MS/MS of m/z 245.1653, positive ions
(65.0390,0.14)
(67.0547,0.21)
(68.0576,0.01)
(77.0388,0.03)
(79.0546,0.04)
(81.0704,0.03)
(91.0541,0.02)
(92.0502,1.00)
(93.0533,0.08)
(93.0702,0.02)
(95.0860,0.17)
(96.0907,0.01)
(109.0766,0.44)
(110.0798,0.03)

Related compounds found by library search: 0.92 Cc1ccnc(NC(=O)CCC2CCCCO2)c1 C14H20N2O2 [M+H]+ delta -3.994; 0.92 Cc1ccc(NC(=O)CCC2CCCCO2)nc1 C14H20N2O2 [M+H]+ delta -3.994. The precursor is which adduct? [M+H]+. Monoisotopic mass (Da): 244.1576. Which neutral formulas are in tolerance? C15H20N2O (+1.9 ppm), C13H25O2P (-4.9 ppm), C14H25ClO (-5.6 ppm), C10H20F4N2 (+7.2 ppm), C8H17FN8 (+8.2 ppm); 6 CHNOPSFCl formulas within 10 ppm. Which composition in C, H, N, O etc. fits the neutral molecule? C15H20N2O. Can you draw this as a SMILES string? Cc1cccnc1NC(=O)CC1CC2CCC1C2. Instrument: Bruker timsTOF Pro 2. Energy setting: 60 eV. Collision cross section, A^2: 160.8.
